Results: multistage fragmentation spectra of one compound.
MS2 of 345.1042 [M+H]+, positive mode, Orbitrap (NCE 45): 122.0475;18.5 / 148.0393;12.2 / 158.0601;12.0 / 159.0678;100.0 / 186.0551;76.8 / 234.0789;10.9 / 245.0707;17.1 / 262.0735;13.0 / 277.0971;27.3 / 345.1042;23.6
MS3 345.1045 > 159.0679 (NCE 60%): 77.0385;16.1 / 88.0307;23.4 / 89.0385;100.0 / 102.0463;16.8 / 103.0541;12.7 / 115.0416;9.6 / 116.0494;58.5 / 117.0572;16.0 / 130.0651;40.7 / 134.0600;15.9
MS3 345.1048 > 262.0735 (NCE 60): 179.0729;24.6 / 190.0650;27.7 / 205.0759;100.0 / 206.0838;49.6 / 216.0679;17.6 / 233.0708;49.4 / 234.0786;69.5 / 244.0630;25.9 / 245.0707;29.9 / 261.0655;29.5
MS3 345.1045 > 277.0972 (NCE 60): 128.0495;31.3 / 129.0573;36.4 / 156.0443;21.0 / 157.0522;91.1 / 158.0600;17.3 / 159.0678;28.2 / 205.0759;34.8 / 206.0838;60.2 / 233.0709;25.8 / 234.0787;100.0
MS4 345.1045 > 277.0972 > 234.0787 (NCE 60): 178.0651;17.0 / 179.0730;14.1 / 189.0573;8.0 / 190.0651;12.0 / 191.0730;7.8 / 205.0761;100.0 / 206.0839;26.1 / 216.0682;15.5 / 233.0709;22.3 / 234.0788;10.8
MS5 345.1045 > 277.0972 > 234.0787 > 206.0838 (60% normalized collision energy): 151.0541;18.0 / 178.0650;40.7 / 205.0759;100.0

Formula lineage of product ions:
C18H15F2N2O3+ -(C8H6F2NO2)-> C10H9NO+
C18H15F2N2O3+ -(C2H5F2O)-> C16H10N2O2+
C18H15F2N2O3+ -(CH2F2O)-> C17H13N2O2+ -(C2H3O)-> C15H10N2O+ -(CO)-> C14H10N2+
1. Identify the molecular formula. C18H14F2N2O3
2. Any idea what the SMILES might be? COc1ccc2nccc(C(=O)Nc3cccc(OC(F)F)c3)c2c1
3. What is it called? N-[3-(difluoromethoxy)phenyl]-6-methoxyquinoline-4-carboxamide
